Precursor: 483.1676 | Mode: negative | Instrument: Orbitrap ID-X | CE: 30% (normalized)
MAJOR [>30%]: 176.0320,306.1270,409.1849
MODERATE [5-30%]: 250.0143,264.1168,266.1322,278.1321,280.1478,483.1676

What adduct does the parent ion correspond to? [M-H]-. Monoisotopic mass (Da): 484.1756. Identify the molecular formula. C22H27F3N4O3S. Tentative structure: CN(C)CCCn1c2c(c(SCC(=O)Nc3ccc(OC(F)(F)F)cc3)nc1=O)CCCC2.
